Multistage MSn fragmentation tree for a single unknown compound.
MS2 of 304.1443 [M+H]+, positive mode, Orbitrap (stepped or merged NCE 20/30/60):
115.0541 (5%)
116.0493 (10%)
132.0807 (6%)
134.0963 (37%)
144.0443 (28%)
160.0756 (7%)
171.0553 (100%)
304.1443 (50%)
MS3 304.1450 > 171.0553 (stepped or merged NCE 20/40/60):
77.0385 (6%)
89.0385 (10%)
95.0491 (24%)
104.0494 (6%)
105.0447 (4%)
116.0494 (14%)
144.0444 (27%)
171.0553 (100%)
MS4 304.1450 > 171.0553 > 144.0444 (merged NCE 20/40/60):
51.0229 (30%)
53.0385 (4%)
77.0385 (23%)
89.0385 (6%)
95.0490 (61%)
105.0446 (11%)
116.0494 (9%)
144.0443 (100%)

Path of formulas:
C19H18N3O+ -(C9H11N)-> C10H7N2O+ -(CHN)-> C9H6NO+
{"formula": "C19H17N3O", "smiles": "O=C(c1cn[nH]c1-c1ccccc1)N1CC(C)c2ccccc21"}
